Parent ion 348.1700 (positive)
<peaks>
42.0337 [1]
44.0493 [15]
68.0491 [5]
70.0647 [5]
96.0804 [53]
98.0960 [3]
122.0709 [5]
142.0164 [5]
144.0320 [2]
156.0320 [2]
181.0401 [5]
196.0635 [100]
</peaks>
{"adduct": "[M+H]+", "candidate_formulas": "C13H25N5O4S (0.0 ppm), C16H22ClN7 (+0.6 ppm), C16H24F3N3S (-4.6 ppm), C14H26N3O5P (+4.9 ppm); 23 CHNOPSFCl formulas within 5 ppm", "formula": "C16H22ClN7", "fragments": "196.0635 C9H11ClN3+, 96.0804 C6H10N+, 44.0493 C2H6N+", "smiles": "n1nc(CN2CCC(N(C)c3ncc(Cl)cn3)CC2)n2c1CCC2", "instrument": "Orbitrap ID-X", "collision_energy": "NCE 60%"}
